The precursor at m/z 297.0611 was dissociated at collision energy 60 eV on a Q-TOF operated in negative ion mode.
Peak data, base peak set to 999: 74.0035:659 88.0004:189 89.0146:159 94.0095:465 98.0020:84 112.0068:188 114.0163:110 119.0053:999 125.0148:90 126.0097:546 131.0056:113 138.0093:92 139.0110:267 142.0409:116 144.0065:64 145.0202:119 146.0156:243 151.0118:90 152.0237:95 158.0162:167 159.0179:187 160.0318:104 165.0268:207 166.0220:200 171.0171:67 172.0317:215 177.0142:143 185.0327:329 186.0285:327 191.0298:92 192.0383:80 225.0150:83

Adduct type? [M-H]-
Neutral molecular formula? C12H9F3N4O2
Which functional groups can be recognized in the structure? imide, nitrile, pyridine, trifluoromethyl
Best-matching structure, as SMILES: CN1C(=O)CC(Nc2ccc(C(F)(F)F)c(C#N)n2)C1=O
